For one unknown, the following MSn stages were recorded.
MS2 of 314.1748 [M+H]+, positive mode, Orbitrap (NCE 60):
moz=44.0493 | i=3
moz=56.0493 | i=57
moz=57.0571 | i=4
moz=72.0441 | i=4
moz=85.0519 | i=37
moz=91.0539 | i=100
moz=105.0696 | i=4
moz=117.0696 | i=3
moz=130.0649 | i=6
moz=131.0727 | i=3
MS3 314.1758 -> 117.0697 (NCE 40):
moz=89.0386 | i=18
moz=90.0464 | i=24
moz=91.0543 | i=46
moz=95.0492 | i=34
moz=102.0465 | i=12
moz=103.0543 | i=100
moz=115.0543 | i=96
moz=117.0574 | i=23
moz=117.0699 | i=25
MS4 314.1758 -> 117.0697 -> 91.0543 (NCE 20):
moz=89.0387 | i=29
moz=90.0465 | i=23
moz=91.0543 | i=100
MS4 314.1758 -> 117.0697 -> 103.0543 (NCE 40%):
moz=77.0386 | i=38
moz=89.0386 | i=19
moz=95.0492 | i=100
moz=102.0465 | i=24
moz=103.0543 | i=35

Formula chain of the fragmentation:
C19H24NO3+ -(C10H15NO3)-> C9H9+ -(C2H2)-> C7H7+
C19H24NO3+ -(C10H15NO3)-> C9H9+ -(CH2)-> C8H7+
Predicted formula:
C19H23NO3
Structure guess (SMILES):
CCOc1ccccc1OC(c1ccccc1)C1CNCCO1
What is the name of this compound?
Reboxetine
